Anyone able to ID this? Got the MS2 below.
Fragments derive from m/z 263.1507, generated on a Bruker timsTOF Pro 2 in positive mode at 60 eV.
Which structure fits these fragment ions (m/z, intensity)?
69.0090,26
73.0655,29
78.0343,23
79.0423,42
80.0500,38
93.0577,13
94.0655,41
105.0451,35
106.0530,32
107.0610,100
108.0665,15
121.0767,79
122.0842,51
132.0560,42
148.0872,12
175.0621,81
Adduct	[M+H]+
Formula	C13H18N4O2
Smiles	COC(C)(C)c1noc(-c2cncc(N(C)C)c2)n1
